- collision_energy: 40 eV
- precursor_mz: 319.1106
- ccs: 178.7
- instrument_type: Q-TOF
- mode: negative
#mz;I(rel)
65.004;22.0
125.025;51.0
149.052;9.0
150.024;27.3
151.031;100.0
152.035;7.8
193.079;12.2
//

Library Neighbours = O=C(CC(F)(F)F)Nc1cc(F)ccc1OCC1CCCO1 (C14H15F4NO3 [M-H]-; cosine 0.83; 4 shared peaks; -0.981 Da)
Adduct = [M-H]-
Formula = C16H17FN2O4
Smiles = COC(=O)c1coc(C(=O)Nc2ccc(F)cc2NC(C)C)c1
